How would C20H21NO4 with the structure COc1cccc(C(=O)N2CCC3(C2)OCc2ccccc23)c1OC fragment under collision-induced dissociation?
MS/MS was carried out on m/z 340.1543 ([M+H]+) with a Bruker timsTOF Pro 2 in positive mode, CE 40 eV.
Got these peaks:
[121.029, 4] C7H5O2+, [122.037, 16] C7H6O2+, [150.032, 9], [165.055, 100] C9H9O3+
CCS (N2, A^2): 274.6
